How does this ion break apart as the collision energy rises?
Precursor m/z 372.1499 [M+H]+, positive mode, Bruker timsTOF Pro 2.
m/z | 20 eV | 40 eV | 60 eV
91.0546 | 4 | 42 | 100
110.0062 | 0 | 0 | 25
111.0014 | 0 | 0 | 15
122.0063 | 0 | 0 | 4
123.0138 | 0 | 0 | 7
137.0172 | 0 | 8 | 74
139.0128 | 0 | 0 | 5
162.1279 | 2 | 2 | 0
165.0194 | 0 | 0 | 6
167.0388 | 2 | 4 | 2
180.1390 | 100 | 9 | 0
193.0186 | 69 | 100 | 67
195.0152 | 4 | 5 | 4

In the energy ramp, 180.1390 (C11H18NO+) starts as the base peak and 91.0546 (C7H7+) ends as it.
1. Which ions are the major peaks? 193.0186 C7H5N4OS+, 180.1390 C11H18NO+, 91.0546 C7H7+
2. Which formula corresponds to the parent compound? C18H21N5O2S
3. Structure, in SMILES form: CCC(O)CN(Cc1ccccc1)C(=O)Nc1c[nH]nc1-c1nccs1
